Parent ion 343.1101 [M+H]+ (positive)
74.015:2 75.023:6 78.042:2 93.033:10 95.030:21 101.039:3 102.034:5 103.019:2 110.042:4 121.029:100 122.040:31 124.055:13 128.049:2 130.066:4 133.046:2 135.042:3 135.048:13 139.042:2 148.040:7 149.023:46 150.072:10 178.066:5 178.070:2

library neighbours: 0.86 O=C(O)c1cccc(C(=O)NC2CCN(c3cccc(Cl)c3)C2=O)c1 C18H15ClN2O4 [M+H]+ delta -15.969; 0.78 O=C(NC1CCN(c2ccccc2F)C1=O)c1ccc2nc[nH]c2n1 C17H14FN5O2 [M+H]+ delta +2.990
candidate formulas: C18H15FN2O4 (+3.6 ppm), C15H20Cl2N4O (+4.1 ppm), C11H18N8OS2 (-4.9 ppm), C11H24ClN4O2PS (-5.2 ppm), C9H23N6O2PS2 (-9.7 ppm); 89 CHNOPSFCl formulas within 10 ppm
formula: C18H15FN2O4
smiles: O=C(O)c1cccc(C(=O)NC2CCN(c3ccccc3F)C2=O)c1
instrument: Bruker timsTOF Pro 2
collision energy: 60 eV
ccs: 181.4
